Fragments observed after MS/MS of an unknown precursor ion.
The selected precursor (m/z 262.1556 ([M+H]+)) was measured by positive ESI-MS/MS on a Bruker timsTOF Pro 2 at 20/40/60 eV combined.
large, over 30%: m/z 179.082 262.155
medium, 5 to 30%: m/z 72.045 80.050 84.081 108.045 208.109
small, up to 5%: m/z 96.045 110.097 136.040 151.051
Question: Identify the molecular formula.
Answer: C14H19N3O2
Question: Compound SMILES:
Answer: o1nc(C2CC2)cc1C(=O)NCCN1CC=CCC1
